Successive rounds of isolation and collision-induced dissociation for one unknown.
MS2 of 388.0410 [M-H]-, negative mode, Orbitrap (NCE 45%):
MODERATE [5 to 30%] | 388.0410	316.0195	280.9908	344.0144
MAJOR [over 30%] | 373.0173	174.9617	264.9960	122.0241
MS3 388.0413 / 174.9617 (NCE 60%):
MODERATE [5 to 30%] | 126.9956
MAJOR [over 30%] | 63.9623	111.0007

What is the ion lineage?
C19H15ClNO4S-, minus C13H11NO2 gives C6H4ClO2S-
- Proposed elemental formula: C19H16ClNO4S
- In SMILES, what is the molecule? COc1ccc(Oc2ccc(NS(=O)(=O)c3ccc(Cl)cc3)cc2)cc1
